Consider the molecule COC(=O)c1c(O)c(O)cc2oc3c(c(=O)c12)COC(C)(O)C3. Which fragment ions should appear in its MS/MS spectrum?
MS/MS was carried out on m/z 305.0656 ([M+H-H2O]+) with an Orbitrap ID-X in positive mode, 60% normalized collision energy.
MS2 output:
[43.018[4] 132.057[5] 160.052[4] 174.031[5] 188.047[10] 202.026[4] 215.034[3] 216.042[91] 227.034[3] 230.021[13] 244.037[100] 245.045[5] 259.024[6] 271.024[8] 272.032[15] 287.056[5]]
